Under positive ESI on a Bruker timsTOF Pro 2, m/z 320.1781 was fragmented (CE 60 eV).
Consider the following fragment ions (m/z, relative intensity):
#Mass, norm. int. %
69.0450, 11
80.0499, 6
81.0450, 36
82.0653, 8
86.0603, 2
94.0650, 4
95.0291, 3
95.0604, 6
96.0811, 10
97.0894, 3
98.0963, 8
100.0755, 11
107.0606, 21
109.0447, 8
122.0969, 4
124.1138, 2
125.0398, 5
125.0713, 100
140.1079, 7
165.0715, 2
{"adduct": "[M+H]+", "formula": "C17H22FN3O2", "smiles": "OC(CN1CCC(Oc2ccc(F)cc2)CC1)Cn1cccn1", "name": "1-[4-(4-fluorophenoxy)piperidin-1-yl]-3-(1H-pyrazol-1-yl)propan-2-ol"}
